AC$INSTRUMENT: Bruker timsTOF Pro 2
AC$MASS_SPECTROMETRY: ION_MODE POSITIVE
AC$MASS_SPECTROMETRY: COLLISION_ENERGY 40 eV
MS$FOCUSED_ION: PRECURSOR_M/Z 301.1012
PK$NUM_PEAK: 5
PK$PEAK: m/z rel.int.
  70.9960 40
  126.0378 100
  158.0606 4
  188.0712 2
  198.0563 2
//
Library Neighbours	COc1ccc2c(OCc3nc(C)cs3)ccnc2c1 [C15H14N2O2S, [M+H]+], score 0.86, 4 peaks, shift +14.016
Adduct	[M+H]+
Neutral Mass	300.0932
Formula	C16H16N2O2S
Smiles	c1sc(CC)nc1COc1ccnc2cc(OC)ccc12
